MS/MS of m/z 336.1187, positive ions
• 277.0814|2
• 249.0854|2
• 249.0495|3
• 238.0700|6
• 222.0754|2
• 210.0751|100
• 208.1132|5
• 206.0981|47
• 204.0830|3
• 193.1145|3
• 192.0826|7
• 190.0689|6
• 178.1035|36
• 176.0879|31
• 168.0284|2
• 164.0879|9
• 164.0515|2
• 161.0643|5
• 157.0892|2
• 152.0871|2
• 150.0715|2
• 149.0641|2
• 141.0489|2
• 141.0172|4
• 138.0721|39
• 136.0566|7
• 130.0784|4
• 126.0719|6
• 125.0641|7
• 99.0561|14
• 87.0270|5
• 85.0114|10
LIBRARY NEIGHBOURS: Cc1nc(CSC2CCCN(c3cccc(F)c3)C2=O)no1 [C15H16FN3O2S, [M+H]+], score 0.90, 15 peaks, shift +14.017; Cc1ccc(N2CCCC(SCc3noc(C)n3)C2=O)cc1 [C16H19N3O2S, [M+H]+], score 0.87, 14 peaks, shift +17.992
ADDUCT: [M+H]+
FORMULA: C16H18FN3O2S
PRECURSOR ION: C16H19FN3O2S+
RDBE: 9
SMILES: Cc1ccc(F)c(N2CCCC(SCc3noc(C)n3)C2=O)c1
NAME: 1-(2-fluoro-5-methylphenyl)-3-{[(5-methyl-1,2,4-oxadiazol-3-yl)methyl]sulfanyl}piperidin-2-one
INSTRUMENT: Bruker timsTOF Pro 2
COLLISION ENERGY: 40 eV
CCS: 174.4
